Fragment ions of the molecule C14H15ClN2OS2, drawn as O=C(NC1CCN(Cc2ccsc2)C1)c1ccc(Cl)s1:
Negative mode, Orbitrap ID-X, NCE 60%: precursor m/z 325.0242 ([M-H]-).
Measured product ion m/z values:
"m/z (Th)","Intensity","assignment"
"80.980","86","C4HS-"
"93.014","12",""
"113.020","38",""
"116.956","100","C4H2ClS-"
